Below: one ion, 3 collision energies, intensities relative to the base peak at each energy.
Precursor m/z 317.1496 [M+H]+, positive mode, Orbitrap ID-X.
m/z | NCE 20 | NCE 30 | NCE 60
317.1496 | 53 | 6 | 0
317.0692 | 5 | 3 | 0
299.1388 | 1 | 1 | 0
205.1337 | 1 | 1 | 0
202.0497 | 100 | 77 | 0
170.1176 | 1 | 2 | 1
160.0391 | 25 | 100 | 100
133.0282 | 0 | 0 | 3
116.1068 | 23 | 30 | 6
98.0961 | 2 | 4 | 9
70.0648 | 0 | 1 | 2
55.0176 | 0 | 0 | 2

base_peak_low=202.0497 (C11H8NO3+); base_peak_high=160.0391 (C9H6NO2+)
Fragments	202.0497 C11H8NO3+; 160.0391 C9H6NO2+; 116.1068 C6H14NO+
Formula	C17H20N2O4
Smiles	C1(C)CN(C(=O)CCN2C(=O)c3ccccc3C2=O)CC(C)O1
Name	2-[3-(2,6-Dimethyl-morpholin-4-yl)-3-oxo-propyl]-isoindole-1,3-dione
